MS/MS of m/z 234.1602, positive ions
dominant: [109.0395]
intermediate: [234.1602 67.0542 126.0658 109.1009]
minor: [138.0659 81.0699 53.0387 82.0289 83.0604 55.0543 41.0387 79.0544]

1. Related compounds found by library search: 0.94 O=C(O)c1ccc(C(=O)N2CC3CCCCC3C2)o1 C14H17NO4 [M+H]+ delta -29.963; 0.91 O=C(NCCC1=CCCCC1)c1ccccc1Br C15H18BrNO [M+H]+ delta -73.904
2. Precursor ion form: [M+H-H2O]+
3. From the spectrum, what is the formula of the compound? C13H21N3O2
4. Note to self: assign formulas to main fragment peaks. 126.0658 C5H8N3O+; 109.0395 C5H5N2O+; 67.0542 C5H7+
5. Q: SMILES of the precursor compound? N(CC1(O)CCCCCC1)C(=O)c1cnn(C)c1
6. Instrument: Orbitrap ID-X
7. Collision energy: NCE 20/30/60 merged
